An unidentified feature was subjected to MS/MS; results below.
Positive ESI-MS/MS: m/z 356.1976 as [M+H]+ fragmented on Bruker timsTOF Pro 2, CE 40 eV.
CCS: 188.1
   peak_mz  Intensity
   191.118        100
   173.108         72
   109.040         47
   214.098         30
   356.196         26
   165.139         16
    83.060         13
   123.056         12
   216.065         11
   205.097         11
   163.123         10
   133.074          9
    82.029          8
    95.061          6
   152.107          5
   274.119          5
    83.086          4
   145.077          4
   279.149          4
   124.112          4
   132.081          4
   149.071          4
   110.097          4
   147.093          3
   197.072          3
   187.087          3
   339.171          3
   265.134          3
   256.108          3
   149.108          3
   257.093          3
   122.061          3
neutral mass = 355.1896
precursor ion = C20H26N3O3+
formula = C20H25N3O3
rdbe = 10
groups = carboxylic acid; amide; benzene ring; pyrazole
smiles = Cn1cc(C(=O)Nc2ccc(CCC(=O)O)cc2)c(C2CCCCC2)n1
